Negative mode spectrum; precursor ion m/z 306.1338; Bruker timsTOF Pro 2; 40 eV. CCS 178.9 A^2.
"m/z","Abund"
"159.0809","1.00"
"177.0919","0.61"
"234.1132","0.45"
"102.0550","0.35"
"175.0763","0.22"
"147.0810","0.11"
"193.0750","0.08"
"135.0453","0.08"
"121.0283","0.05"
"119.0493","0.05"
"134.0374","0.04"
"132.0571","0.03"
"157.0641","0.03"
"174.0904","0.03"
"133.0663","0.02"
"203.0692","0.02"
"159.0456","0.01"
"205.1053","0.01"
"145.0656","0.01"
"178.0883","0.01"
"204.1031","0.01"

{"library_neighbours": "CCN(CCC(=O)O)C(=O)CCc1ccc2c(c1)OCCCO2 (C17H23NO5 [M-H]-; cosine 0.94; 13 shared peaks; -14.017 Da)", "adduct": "[M-H]-", "neutral_mass": "307.1420", "formula": "C16H21NO5", "smiles": "CN(CCC(=O)O)C(=O)CCc1ccc2c(c1)OCCCO2"}
